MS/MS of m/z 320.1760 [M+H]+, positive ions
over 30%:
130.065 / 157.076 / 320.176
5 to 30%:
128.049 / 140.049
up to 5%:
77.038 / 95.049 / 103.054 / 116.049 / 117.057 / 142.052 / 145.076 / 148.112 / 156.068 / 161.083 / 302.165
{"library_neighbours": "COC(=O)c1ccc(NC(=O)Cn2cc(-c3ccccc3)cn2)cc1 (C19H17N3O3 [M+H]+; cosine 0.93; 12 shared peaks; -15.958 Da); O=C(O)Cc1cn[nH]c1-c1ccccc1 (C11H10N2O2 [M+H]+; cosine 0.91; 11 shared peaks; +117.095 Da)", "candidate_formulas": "C12H23ClFN7 (-0.1 ppm), C20H21N3O (+0.8 ppm), C14H26ClF4N (-0.8 ppm), C8H24F2N7O2P (-3.1 ppm), C19H26ClNO (-4.9 ppm); 13 CHNOPSFCl formulas within 5 ppm", "formula": "C20H21N3O", "fragments": "157.076 C10H9N2+, 148.112 C10H14N+, 140.049 C10H6N+, 130.065 C9H8N+, 128.049 C9H6N+, 103.054 C8H7+", "rdbe": "12", "groups": "amide; benzene ring; pyrazole", "smiles": "Cc1cc(C)c(NC(=O)Cn2ccc(-c3ccccc3)n2)c(C)c1", "instrument": "Orbitrap ID-X", "collision_energy": "stepped or merged NCE 20/30/60"}
